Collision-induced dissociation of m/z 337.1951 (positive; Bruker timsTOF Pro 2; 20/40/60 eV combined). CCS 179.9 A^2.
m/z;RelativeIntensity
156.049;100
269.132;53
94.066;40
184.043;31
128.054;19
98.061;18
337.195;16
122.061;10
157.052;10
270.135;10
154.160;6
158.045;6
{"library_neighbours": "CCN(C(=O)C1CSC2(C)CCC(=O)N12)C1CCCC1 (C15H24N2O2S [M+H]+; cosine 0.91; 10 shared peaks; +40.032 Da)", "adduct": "[M+H]+", "formula": "C18H28N2O2S", "smiles": "CC12CCC(=O)N1C(C(=O)N(C1CCCC1)C1CCCC1)CS2"}
